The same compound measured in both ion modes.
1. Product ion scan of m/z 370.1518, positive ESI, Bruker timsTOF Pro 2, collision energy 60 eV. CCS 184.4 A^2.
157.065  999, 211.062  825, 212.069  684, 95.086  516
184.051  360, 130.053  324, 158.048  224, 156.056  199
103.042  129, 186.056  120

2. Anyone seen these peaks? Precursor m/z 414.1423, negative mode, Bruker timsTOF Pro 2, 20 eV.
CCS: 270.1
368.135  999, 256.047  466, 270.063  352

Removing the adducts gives 369.1445 from 370.1518 as [M+H]+; 369.1441 from 414.1423 as [M+HCOO]-.
Determine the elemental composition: C18H19N5O4. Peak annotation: from the [M+H]+ precursor, 211.062 C11H7N4O+; 95.086 C7H11+. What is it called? 5-[(1-hydroxycyclohexyl)methyl]-1-(2-nitrophenyl)-1H,4H,5H-pyrazolo[3,4-d]pyrimidin-4-one. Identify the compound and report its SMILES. n1(-c2ccccc2[N+](=O)[O-])ncc2c(=O)n(CC3(O)CCCCC3)cnc21.
